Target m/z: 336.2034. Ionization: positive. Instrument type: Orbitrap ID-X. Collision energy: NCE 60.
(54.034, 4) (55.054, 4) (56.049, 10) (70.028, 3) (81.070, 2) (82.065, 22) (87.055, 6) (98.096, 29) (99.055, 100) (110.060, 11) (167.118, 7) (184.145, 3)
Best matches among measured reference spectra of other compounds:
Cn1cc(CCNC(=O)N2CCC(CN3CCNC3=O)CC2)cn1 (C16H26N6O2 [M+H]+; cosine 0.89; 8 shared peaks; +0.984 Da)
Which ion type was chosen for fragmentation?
[M+H]+
Possible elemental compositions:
C16H25N5O3 (+1.1 ppm), C11H26ClN9O (+3.7 ppm), C15H30ClN3O3 (-4.3 ppm); 8 CHNOPSFCl formulas within 5 ppm
Top-ranked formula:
C16H25N5O3
Q: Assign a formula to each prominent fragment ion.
110.060 C6H8NO+, 99.055 C4H7N2O+, 98.096 C6H12N+, 82.065 C5H8N+, 56.049 C3H6N+
Note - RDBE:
7
Best-matching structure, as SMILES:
CCc1nc(CNC(=O)N2CCC(CN3CCNC3=O)CC2)co1
